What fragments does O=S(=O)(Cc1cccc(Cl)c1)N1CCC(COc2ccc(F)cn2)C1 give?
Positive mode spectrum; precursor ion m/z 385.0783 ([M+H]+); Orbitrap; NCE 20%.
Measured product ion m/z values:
intense [above 30% of base peak]: m/z 112.0214 [C5H6NS+] / 125.0152 [C7H6Cl+] / 130.0320 [C5H8NOS+] / 208.0889 / 272.0509 [C12H15ClNO2S+] / 321.1166 / 385.0782 [C17H19ClFN2O3S+]
moderate [5-30%]: m/z 82.0650 [C5H8N+]
